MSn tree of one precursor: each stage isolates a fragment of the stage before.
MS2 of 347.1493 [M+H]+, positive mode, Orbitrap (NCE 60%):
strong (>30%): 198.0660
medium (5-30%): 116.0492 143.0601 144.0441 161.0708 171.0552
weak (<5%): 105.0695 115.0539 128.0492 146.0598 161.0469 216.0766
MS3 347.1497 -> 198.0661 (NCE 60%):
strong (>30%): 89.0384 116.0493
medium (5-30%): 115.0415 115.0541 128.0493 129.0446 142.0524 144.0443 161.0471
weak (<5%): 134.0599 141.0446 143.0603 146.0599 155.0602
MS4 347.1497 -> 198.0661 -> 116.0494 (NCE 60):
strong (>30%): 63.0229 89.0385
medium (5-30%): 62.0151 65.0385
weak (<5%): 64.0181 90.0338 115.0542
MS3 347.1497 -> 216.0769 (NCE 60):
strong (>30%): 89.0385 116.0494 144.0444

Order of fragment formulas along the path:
C20H19N4O2+ -(C9H11NO)-> C11H8N3O+ -(C3H2N2O)-> C8H6N+
Formula: C20H18N4O2
Smiles: O=C(Cn1c(-c2nnco2)cc2ccccc21)NCCc1ccccc1
